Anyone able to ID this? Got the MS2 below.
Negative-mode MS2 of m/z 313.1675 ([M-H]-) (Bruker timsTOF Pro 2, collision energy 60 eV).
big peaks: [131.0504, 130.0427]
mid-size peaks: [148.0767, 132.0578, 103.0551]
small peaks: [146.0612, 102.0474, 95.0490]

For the [M-H]- case the neutral comes to 313.1675 + 1.0073 = 314.1748 Da.
Mass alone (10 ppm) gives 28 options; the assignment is C17H22N4O2, error +1.6 ppm, RDBE 9.
Fragment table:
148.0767 C9H10NO-, loss of C8H11N3O
132.0578 C7H6N3-, loss of C10H15NO2
131.0504 C9H7O-, loss of C8H14N4O
130.0427 C7H4N3-, loss of C10H17NO2
103.0551 C8H7-, loss of C9H14N4O2
102.0474 C8H6-, loss of C9H15N4O2
95.0490 C6H7O-, loss of C11H14N4O
Fragment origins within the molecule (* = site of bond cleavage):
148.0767 *NC1CCc2c(O)cccc21
131.0504 *C1CCc2c(O)cccc21
95.0490 *c1cccc(O)c1*
Result: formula C17H22N4O2, SMILES Cc1cc(NC(=O)NC2CCc3c(O)cccc32)nn1C(C)C
